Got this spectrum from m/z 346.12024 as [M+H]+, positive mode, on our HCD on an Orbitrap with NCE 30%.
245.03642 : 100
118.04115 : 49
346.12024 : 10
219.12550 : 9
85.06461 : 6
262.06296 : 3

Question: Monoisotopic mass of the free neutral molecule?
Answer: 345.1132
Question: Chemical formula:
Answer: C19H20ClNO3
Question: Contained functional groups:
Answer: amide, benzene ring, aryl chloride
Question: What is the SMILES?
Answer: O=C(NCC1CCCO1)c1ccc(COc2ccc(Cl)cc2)cc1
